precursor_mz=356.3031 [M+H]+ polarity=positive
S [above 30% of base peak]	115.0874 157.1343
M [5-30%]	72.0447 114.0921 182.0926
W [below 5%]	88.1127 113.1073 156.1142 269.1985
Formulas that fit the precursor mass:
C18H37N5O2 (+3.1 ppm), C13H35F2N9 (-7.1 ppm), C16H36F3N5 (+10.0 ppm); 4 CHNOPSFCl formulas within 10 ppm
Formula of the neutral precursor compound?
C18H37N5O2
Determine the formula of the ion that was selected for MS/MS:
C18H38N5O2+
Assigned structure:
CCN(C(=O)NCCN1CCN(C(=O)N(CC)C(C)C)CC1)C(C)C
Instrument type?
Bruker timsTOF Pro 2
Energy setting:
40 eV
CCS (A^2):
196.9
